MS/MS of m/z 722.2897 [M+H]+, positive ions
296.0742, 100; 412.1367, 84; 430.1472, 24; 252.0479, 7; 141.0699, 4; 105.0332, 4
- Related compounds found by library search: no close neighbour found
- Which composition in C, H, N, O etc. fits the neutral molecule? C41H43N3O7S
- Can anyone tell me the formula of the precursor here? C41H44N3O7S+
- Note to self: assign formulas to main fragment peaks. 430.1472 C26H24NO3S+, 412.1367 C26H22NO2S+, 296.0742 C17H14NO2S+, 252.0479 C15H10NOS+, 141.0699 C11H9+, 105.0332 C7H5O+
- Name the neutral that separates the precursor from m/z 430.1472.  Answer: C15H20N2O4
- Index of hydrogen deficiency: 22
- Structural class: Organoheterocyclic compounds > Azoles > Oxazoles
- SMILES: C(CCCCC(=O)NO)CC(=O)Nc1ccc(C2OC(CSc3nc(-c4ccccc4)c(-c4ccccc4)o3)CC(c3ccc(CO)cc3)O2)cc1
- Record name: Tubacin
- Which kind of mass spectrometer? Orbitrap ID-X
- CE: NCE 20
